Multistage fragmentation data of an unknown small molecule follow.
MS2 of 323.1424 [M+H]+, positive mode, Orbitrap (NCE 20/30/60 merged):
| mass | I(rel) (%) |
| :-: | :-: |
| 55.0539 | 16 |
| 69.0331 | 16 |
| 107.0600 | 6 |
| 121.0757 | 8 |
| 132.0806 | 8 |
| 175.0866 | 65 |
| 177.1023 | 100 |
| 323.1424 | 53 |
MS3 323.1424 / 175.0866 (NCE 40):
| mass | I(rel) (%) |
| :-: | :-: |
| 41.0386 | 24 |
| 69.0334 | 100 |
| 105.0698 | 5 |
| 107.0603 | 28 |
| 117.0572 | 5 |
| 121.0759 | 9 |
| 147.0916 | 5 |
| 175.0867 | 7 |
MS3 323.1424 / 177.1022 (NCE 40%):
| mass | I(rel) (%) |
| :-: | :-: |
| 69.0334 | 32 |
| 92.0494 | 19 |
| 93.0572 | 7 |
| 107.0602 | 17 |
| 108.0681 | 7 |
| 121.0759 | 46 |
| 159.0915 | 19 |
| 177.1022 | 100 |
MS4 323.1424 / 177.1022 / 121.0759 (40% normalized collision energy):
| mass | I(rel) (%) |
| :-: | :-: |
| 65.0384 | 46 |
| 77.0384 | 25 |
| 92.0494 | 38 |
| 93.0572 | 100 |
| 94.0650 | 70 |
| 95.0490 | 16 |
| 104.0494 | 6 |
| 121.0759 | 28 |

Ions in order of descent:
C16H23N2O3S+, minus C6H12O2S gives C10H11N2O+
C16H23N2O3S+, minus C6H10O2S gives C10H13N2O+, minus C3H4O gives C7H9N2+
Q: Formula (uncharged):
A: C16H22N2O3S
Q: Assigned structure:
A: O=C1CCCN1c1ccc(NS(=O)(=O)C2CCCCC2)cc1
